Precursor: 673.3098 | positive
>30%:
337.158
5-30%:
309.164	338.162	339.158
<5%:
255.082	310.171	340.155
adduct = [2M+H]+
formula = C17H24N2O3S
fragments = 337.158 C17H25N2O3S+
instrument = Bruker timsTOF Pro 2
collision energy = 40 eV
ccs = 257.0
